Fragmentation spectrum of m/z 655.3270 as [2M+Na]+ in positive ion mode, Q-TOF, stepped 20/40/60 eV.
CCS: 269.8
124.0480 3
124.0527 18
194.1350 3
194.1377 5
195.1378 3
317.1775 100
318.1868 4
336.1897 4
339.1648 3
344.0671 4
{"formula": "C17H21FN4O", "smiles": "C1CN(C(=O)Nc2ccnn2C)CCC1c1ccc(F)cc1C"}
